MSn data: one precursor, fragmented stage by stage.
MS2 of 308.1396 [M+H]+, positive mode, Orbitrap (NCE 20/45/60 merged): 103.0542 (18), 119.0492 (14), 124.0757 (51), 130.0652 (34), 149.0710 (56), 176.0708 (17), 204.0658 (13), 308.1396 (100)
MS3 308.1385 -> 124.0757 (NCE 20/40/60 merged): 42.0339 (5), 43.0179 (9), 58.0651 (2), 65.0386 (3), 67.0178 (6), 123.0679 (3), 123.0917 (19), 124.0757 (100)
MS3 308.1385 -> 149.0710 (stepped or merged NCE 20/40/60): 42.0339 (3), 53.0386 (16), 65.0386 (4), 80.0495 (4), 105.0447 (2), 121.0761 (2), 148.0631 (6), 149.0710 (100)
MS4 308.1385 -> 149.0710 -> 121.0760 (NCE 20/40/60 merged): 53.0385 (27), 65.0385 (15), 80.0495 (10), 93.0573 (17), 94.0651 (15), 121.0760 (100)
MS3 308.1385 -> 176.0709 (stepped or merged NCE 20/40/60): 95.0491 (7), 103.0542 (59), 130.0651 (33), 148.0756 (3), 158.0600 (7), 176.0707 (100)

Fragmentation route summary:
C18H18N3O2+ -(C10H9NO)-> C8H9N2O+ -(CO)-> C7H9N2+
Q: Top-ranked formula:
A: C18H17N3O2
Q: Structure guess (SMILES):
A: Cc1ccc(-c2ocnc2C(=O)Nc2cc(C)nc(C)c2)cc1
